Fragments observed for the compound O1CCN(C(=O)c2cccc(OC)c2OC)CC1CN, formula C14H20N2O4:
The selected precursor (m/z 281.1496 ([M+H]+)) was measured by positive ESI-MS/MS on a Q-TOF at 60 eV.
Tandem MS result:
Dominant (>30%) at m/z 121.0290 122.0364.
Intermediate (5-30%) at m/z 77.0395 78.0476 92.0268 93.0329 104.0258 107.0125 149.0232 165.0539.
Minor (<5%) at m/z 76.0329 120.0207.
